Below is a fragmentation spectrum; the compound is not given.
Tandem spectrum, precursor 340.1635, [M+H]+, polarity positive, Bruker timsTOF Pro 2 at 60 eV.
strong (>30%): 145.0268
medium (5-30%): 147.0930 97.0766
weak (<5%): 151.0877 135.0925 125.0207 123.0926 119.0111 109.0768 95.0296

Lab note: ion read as [M+H]+, so M = 340.1635 - 1.0073 = 339.1562 Da.
Taking C17H20F3N3O from the 45 candidates at 10 ppm (+1.1 ppm error, RDBE 8).
Reading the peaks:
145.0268 C7H4F3+, loss of C10H17N3O
97.0766 C5H9N2+, loss of C12H12F3NO
Match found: C17H20F3N3O / COC1CC(c2nc(C)c(C)[nH]2)N(Cc2cc(F)c(F)cc2F)C1
